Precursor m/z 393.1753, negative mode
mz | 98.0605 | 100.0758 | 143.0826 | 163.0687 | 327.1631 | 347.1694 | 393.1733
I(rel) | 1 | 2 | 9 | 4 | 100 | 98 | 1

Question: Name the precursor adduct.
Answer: [M+HCOO]-
Question: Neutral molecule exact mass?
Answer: 348.1773
Question: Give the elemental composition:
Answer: C15H23F3N4O2
Question: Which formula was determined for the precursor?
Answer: C16H24F3N4O4-
Question: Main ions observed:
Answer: 347.1694 C15H22F3N4O2-; 327.1631 C15H21F2N4O2-; 143.0826 C6H11N2O2-
Question: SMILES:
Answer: Cc1nn(CC(F)(F)F)c(C)c1C(C)NC(=O)N1CCCC1CO
Question: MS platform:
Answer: Bruker timsTOF Pro 2
Question: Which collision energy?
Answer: 20/40/60 eV combined
Question: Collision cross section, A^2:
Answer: 189.4
